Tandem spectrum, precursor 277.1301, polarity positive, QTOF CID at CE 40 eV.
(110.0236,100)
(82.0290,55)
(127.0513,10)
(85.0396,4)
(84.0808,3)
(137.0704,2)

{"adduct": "[M+H]+", "formula": "C13H16N4O3", "fragments": "127.0513 C5H7N2O2+, 110.0236 C5H4NO2+, 85.0396 C3H5N2O+, 82.0290 C4H4NO+", "smiles": "Cc1ncoc1C(=O)NC1CCCC1Oc1cn[nH]c1"}
